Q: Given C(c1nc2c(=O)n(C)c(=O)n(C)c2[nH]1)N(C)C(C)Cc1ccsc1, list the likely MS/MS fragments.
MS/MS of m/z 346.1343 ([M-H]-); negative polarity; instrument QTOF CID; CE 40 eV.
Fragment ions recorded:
```text
177.0421 [35] C7H5N4O2-
192.0656 [100] C8H8N4O2-
222.1000 [5] C9H12N5O2-
248.1161 [8] C11H14N5O2-
346.1342 [6] C16H20N5O2S-
```
CCS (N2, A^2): 182.8
